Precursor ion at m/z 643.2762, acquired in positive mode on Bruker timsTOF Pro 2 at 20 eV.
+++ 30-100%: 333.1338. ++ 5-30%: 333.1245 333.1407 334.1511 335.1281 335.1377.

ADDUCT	[2M+Na]+
NEUTRAL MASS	310.1448
FORMULA	C16H23ClN2O2
PRECURSOR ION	C32H46Cl2N4NaO4+
RDBE	6
